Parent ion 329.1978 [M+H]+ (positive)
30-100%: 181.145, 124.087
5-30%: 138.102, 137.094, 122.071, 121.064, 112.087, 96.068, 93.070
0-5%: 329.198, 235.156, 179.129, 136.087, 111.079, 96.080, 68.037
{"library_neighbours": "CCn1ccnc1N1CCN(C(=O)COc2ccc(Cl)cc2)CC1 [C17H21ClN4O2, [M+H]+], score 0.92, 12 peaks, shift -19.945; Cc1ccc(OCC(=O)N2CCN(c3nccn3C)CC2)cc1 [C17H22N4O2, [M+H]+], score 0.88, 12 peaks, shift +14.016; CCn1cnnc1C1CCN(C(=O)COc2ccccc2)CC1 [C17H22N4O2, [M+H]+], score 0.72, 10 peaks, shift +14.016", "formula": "C18H24N4O2", "fragments": "181.145 C9H17N4+, 124.087 C6H10N3+, 121.064 C8H9O+", "groups": "amide, benzene ring, piperazine, imidazole", "smiles": "CCn1ccnc1N1CCN(C(=O)C(C)Oc2ccccc2)CC1", "instrument": "Orbitrap ID-X", "collision_energy": "NCE 45"}
